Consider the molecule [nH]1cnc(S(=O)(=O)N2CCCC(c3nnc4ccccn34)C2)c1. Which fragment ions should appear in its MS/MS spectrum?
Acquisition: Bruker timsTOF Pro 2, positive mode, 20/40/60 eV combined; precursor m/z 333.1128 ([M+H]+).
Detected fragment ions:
s (over 30%)	333.1145
m (5 to 30%)	120.0565 146.0722 172.0878 174.1032 203.1303
w (up to 5%)	93.0454 132.0562 133.0648 158.0724 186.1035 265.0765
